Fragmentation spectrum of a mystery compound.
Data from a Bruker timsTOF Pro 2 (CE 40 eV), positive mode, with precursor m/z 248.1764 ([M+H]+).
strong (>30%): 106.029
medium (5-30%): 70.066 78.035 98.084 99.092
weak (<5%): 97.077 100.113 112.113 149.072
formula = C14H21N3O
smiles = CC(C)C1CN(C)CCN1Cc1ccc(C#N)o1
